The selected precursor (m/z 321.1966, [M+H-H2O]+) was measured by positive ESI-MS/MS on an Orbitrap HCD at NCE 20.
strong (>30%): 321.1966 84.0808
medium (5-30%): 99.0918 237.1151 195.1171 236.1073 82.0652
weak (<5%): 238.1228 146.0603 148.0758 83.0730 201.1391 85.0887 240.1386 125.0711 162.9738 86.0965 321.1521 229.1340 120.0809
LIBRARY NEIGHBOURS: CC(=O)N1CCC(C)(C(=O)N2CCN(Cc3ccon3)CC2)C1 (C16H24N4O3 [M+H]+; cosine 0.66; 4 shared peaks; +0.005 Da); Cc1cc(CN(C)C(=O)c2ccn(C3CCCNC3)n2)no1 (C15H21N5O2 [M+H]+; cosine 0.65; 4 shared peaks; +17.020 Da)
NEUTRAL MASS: 338.1994
FORMULA: C21H26N2O2
FRAGMENTS: 237.1151 C16H15NO+, 99.0918 C5H11N2+, 84.0808 C5H10N+
CLASS: Benzene and substituted derivatives / Diphenylmethanes
SMILES: Cc1cccc(C(O)(C(=O)NN2CCCCC2)c2cccc(C)c2)c1
